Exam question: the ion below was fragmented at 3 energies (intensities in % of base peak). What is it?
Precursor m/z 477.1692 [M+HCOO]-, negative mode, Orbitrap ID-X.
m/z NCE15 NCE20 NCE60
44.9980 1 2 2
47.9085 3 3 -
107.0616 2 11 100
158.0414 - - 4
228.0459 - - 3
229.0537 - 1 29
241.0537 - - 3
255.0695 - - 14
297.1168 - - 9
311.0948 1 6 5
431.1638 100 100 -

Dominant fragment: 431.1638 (C23H20FN6O2-) at low energy, 107.0616 (C6H7N2-) at high energy.
- Key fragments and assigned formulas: 431.1638 C23H20FN6O2-; 255.0695 C13H8FN4O-; 229.0537 C11H6FN4O-; 107.0616 C6H7N2-
- What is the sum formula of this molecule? C23H21FN6O2
- Any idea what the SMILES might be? Cc1cccc(NC(=O)C2CCCN(c3ncnc4onc(-c5ccc(F)cc5)c34)C2)n1
